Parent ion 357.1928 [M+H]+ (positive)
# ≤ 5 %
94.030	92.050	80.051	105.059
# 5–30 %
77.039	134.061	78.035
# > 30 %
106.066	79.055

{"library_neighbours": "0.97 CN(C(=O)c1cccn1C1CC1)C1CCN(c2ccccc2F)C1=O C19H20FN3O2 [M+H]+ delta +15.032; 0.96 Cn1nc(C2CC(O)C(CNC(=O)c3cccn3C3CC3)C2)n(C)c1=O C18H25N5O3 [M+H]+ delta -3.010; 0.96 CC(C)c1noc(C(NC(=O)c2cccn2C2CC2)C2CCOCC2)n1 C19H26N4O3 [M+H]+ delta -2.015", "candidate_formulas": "C19H24N4O3 (+1.9 ppm), C15H32O7S (-3.8 ppm), C14H33ClN4S2 (+5.6 ppm); 50 CHNOPSFCl formulas within 10 ppm", "formula": "C19H24N4O3", "smiles": "c1cc(C(=O)NCC2CC(c3nc(C4CC4)no3)CC2O)n(C2CC2)c1", "instrument": "Bruker timsTOF Pro 2", "collision_energy": "60 eV", "ccs": "194.0"}
